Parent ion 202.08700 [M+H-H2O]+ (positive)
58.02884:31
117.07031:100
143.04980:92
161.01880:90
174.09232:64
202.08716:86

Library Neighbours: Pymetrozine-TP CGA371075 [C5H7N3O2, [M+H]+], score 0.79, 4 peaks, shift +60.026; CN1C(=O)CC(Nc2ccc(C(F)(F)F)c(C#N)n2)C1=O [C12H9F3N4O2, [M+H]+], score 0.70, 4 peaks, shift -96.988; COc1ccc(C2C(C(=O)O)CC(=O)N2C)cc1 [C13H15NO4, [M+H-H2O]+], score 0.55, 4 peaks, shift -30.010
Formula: C12H13NO3
Precursor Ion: C12H12NO2+
Fragments: 174.09232 C11H12NO+; 143.04980 C10H7O+; 117.07031 C9H9+; 58.02884 C2H4NO+
Groups: carboxylic acid, lactam, benzene ring
Smiles: O=C(O)C1CC(=O)N(C)C1c1ccccc1
Instrument: Orbitrap ID-X
Collision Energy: NCE 20%
